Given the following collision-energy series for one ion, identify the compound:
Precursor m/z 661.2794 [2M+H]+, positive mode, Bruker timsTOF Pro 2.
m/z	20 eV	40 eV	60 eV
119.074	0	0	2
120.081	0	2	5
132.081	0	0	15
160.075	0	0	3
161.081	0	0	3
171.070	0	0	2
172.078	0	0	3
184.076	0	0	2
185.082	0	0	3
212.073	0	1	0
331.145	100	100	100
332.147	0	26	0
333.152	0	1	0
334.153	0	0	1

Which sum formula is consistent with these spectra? C21H18N2O2
Any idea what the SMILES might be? O=C(COc1ccc(-c2ccccc2)nc1)N1CCc2ccccc21
